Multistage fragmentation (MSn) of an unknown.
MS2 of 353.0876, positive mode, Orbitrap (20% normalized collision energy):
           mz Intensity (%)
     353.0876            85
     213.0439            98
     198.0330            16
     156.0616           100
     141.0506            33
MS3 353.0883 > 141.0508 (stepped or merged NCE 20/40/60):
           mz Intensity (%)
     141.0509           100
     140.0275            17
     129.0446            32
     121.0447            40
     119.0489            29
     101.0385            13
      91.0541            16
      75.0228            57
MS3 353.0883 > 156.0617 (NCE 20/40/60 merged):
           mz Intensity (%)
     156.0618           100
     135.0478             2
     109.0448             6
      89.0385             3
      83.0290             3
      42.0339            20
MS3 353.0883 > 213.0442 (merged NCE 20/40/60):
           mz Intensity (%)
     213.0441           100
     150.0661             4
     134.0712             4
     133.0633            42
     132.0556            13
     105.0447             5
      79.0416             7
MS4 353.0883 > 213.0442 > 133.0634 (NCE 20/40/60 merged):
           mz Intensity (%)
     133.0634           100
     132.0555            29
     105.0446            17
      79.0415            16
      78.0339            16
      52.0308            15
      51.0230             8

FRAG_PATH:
C15H15F2N4O2S+ -(C7H8N4O2S)-> C8H7F2+
C15H15F2N4O2S+ -(C7H7N3O2S)-> C8H8F2N+
C15H15F2N4O2S+ -(C8H6F2)-> C7H9N4O2S+ -(H2NO2S)-> C7H7N3+
Question: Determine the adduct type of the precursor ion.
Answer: [M+H]+
Question: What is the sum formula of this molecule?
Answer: C15H14F2N4O2S
Question: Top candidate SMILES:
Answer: CC(NS(=O)(=O)c1cnc2c(cnn2C)c1)c1c(F)cccc1F
